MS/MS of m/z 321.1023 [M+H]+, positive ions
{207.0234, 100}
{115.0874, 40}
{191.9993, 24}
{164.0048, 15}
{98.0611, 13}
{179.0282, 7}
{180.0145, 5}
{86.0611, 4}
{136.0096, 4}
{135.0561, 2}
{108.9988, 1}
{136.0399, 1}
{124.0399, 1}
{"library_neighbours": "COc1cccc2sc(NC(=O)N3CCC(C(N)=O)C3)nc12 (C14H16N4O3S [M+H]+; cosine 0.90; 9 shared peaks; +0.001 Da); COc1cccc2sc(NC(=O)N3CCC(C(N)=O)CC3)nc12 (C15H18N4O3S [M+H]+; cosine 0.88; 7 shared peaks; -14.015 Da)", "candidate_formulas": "C9H19F2N2O6P (+0.5 ppm), C14H16N4O3S (+2.2 ppm), C9H23Cl2N4O2P (+4.5 ppm), C16H17ClN2O3 (+7.0 ppm), C12H15F3N4OS (+9.9 ppm); 75 CHNOPSFCl formulas within 10 ppm", "formula": "C14H16N4O3S", "precursor_ion": "C14H17N4O3S+", "smiles": "COc1ccc2nc(NC(=O)N3CCC(C(N)=O)C3)sc2c1", "name": "N1-(6-methoxy-1,3-benzothiazol-2-yl)pyrrolidine-1,3-dicarboxamide", "instrument": "Bruker timsTOF Pro 2", "collision_energy": "20/40/60 eV combined", "ccs": "173.4"}
